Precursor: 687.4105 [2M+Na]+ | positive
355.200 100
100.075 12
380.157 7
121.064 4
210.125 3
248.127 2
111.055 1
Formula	C19H28N2O3
Precursor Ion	C38H56N4NaO6+
Diagnostic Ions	100.075 = methylene-morpholinium
Rdbe	7
Smiles	c1ccc2c(c1OC)CCC2NC(=O)N1CC(C)(C)OC(C)(C)C1
Instrument	Bruker timsTOF Pro 2
Collision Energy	60 eV
Ccs	258.8
